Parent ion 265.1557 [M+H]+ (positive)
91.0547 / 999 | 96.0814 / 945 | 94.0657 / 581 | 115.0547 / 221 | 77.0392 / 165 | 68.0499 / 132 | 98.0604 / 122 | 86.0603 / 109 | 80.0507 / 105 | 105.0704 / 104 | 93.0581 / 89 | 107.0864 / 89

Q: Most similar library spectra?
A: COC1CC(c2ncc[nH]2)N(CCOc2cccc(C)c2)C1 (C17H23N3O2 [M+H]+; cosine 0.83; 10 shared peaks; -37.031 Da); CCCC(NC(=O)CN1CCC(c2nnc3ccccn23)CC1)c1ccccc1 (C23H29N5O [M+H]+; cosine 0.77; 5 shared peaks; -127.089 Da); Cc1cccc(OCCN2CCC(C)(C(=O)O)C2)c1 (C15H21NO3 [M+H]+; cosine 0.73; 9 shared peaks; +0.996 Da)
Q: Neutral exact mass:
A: 264.1474
Q: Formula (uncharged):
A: C14H20N2O3
Q: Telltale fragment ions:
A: 77.0392 = phenyl
Q: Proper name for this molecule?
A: 4-hydroxy-1-[2-(4-methylphenoxy)ethyl]pyrrolidine-2-carboxamide
Q: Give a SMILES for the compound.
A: C(N)(=O)C1CC(O)CN1CCOc1ccc(C)cc1
Q: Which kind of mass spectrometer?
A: Bruker timsTOF Pro 2
Q: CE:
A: 60 eV
Q: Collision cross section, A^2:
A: 164.9
